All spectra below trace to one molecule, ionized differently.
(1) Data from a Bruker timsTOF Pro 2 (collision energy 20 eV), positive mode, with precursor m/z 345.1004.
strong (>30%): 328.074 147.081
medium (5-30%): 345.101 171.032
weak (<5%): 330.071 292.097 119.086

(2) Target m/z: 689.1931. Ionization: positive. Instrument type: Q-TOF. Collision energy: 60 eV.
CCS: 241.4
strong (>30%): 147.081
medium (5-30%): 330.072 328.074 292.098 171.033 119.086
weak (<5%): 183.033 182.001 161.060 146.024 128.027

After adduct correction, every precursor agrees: 344.0931 from 345.1004 as [M+H]+; 344.0929 from 689.1931 as [2M+H]+.
1. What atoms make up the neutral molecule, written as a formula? C18H17ClN2O3
2. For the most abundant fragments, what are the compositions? from the [M+H]+ precursor, 328.074 C18H15ClNO3+; 292.097 C18H14NO3+; 171.032 C7H8ClN2O+; 147.081 C10H11O+; 119.086 C9H11+
3. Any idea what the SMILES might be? Clc1ccc(C(N)=O)cc1NC(=O)C1COc2cc(C)c(C)cc21
